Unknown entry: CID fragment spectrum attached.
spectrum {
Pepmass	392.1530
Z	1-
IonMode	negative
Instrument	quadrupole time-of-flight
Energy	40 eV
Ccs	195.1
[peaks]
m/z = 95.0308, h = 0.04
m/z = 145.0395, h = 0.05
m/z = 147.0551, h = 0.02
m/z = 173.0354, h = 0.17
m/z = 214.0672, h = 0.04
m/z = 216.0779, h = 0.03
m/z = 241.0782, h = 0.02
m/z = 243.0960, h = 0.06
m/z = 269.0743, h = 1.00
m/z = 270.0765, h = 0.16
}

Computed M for [M-H]-: 392.1530 + 1.0073 = 393.1603
Formula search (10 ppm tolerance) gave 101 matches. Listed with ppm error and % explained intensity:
C21H20FN5O2 +0.4 ppm, 100%
C18H29F2NO2S2 -1.3 ppm, 96%
C20H27NO5S -1.8 ppm, 95%
A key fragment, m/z 147.0551, matches C8H7N2O- derived from C21H20FN5O2 and has no counterpart in C18H29F2NO2S2.
We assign C21H20FN5O2, which fits the MS/MS peaks best (+0.4 ppm; RDBE = 14).
Subformula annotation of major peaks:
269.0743 C15H10FN2O2-, loss of C6H9N3
243.0960 C14H12FN2O-, loss of C7H7N3O
214.0672 C13H9FNO-, loss of C8H10N4O
173.0354 C9H5N2O2-, loss of C12H14FN3
145.0395 C8H5N2O-, loss of C13H14FN3O
Observed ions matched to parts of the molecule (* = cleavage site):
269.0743 *C(=O)NCc1cccc(NC(=O)c2cccc(F)c2)c1
243.0960 *NCc1cccc(NC(=O)c2cccc(F)c2)c1
214.0672 *c1cccc(NC(=O)c2cccc(F)c2)c1
173.0354 *C(=O)NCc1cccc(NC(*)=O)c1
The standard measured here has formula C21H20FN5O2 and structure O=C(Nc1cccc(CNC(=O)N2CCn3cncc3C2)c1)c1cccc(F)c1.
